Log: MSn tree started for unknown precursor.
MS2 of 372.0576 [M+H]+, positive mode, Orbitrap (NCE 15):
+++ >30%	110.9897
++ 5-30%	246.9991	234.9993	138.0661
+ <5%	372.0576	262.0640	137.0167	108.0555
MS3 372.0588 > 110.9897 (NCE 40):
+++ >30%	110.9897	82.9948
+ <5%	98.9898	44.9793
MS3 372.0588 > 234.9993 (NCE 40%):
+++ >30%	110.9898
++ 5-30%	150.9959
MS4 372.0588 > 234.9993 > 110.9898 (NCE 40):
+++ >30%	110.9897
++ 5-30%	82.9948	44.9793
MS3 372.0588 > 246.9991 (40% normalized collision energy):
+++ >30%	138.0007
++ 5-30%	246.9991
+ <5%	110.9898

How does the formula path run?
C16H14N5O2S2+ -(C6H7N3O)-> C10H7N2OS2+
C16H14N5O2S2+ -(C5H7N3O)-> C11H7N2OS2+
FORMULA	C16H13N5O2S2
NAME	1-METHYL-N-({5-[3-(THIOPHEN-2-YL)-1,2,4-OXADIAZOL-5-YL]THIOPHEN-2-YL}METHYL)-1H-PYRAZOLE-5-CARBOXAMIDE
SMILES	Cn1nccc1C(=O)NCc1ccc(-c2nc(-c3cccs3)no2)s1
